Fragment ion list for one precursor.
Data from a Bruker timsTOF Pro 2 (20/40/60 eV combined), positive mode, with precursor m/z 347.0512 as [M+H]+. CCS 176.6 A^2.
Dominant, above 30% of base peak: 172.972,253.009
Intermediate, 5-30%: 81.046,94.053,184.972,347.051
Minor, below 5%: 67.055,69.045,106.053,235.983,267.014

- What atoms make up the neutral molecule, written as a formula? C15H15BrN4O
- Structural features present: amide, pyridine, imidazole, aryl bromide
- Structure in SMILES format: c1(CN(C(=O)C2CC=CC2)c2cncc(Br)c2)ncc[nH]1
